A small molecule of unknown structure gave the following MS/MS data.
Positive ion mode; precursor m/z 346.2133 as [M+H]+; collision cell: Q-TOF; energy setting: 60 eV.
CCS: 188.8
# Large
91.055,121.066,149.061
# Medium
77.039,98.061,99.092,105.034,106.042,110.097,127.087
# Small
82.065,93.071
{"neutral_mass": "345.2052", "formula": "C19H27N3O3", "groups": "amide; lactam; methoxy; tertiary amine; benzene ring; piperidine", "smiles": "COc1cc(C(=O)NC2CCN(C3CCN(C)C3=O)CC2)ccc1C"}
